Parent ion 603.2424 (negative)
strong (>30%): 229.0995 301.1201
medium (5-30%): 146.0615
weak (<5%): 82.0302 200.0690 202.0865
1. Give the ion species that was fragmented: [2M-H]-
2. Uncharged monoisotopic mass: 302.1267
3. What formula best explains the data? C16H18N2O4
4. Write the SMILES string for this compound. O=C(O)CCN(C(=O)c1ccc2c(c1)CCC(=O)N2)C1CC1
5. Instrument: Bruker timsTOF Pro 2
6. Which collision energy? 20/40/60 eV combined
7. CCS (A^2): 229.7
